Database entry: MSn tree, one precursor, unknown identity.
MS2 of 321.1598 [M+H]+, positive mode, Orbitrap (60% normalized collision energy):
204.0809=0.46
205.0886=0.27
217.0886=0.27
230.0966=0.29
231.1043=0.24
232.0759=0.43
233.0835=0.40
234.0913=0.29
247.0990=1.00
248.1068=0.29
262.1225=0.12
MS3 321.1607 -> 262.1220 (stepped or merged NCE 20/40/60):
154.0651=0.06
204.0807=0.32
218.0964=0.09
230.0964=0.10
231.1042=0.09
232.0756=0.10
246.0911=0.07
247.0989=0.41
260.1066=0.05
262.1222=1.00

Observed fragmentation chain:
C20H21N2O2+ -(C2H5NO)-> C18H16NO+
1. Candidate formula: C20H20N2O2
2. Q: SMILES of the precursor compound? COc1cccc(-c2[nH]c3ccccc3c2C2CCC(=O)N2C)c1
